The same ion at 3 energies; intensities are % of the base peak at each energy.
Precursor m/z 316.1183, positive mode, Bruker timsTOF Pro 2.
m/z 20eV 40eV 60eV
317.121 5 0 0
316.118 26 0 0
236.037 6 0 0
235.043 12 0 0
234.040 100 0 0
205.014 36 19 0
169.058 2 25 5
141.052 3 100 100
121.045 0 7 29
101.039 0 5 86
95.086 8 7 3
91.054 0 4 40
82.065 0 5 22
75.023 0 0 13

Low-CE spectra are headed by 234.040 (C9H10F2NO2S+); high-CE spectra are headed by 141.052 (C8H7F2+).
{"adduct": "[M+H]+", "fragments": "234.040 C9H10F2NO2S+; 205.014 C8H7F2O2S+; 141.052 C8H7F2+; 121.045 C8H6F+; 101.039 C8H5+; 91.054 C7H7+; 82.065 C5H8N+; 75.023 C6H3+", "formula": "C15H19F2NO2S", "smiles": "CC(F)(F)c1ccc(S(=O)(=O)N2CCC3CCCC32)cc1"}
